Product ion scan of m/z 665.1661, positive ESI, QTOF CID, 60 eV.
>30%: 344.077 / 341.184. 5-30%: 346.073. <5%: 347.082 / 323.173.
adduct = [2M+Na]+
neutral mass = 321.0880
formula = C15H16ClN3O3
